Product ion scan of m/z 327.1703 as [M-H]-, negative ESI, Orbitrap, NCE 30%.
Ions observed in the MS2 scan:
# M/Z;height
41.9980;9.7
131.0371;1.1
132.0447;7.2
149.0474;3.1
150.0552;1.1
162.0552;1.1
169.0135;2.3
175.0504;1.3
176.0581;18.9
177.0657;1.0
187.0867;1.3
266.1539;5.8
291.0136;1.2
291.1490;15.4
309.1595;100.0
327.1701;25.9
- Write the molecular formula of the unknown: C19H24N2O3
- Determine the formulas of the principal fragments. 309.1595 C19H21N2O2-, 291.1490 C19H19N2O-, 176.0581 C9H8N2O2-
- Telltale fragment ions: 41.9980 = cyanate
- Compound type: Benzenoids > Benzene and substituted derivatives > Benzoic acids and derivatives
- Give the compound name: labetalol
- Annotation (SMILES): CC(CCc1ccccc1)NCC(O)c1ccc(O)c(C(N)=O)c1
